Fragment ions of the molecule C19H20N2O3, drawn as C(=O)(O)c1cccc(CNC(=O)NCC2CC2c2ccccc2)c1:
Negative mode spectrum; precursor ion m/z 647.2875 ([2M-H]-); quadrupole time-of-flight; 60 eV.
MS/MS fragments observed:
large: 323.1402, 91.0555, 172.0769. medium: 176.0358, 104.0511, 132.0454, 279.1498. small: 150.0571, 106.0671, 117.0705, 149.0723, 146.0968, 142.0674.
